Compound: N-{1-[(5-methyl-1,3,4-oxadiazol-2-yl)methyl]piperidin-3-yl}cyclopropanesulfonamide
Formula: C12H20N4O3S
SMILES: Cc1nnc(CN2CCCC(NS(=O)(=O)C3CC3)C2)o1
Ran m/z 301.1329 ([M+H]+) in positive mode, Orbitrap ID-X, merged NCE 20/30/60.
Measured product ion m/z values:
ms2 = [
    (301.1332,0.06,"C12H21N4O3S+"),
    (217.1007,1.00,"C9H17N2O2S+"),
    (111.0916,0.15,"C6H11N2+"),
    (96.0806,0.05,"C6H10N+"),
    (84.0806,0.18,"C5H10N+"),
    (82.0650,0.03,"C5H8N+"),
    (70.0650,0.06,"C4H8N+"),
    (44.0495,0.05,"C2H6N+")
]
